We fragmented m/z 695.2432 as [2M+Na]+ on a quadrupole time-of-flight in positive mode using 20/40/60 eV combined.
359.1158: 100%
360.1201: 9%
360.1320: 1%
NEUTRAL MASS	336.1256
FORMULA	C15H20N4O3S
